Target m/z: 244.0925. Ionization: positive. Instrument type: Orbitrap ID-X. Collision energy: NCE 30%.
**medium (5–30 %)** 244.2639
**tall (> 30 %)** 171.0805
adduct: [M+NH4]+
neutral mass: 226.0590
candidate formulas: C9H10N2O5 (-1.3 ppm), C5H6F4N6 (-1.5 ppm), C12H15ClS (+1.7 ppm); 8 CHNOPSFCl formulas within 5 ppm
formula: C9H10N2O5
